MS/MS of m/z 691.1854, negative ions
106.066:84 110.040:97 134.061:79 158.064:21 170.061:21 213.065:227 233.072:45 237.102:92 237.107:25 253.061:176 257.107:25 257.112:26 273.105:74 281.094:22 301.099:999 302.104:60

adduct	[2M-H]-
formula	C17H15FN2O5
rdbe	11
smiles	O=C(O)c1ccc(C(=O)NC2CCCN(c3ccccc3F)C2=O)o1
name	5-{[1-(2-fluorophenyl)-2-oxopiperidin-3-yl]carbamoyl}furan-2-carboxylic acid
instrument	Bruker timsTOF Pro 2
collision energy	60 eV
ccs	258.0
